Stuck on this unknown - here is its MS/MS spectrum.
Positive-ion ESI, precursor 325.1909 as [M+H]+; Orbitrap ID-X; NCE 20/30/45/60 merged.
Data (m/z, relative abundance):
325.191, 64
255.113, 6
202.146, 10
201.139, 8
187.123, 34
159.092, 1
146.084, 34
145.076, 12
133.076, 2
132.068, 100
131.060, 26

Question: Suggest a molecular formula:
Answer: C20H24N2O2
Question: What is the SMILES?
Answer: CCC(C)Cn1c(COc2ccc(OC)cc2)nc2ccccc21
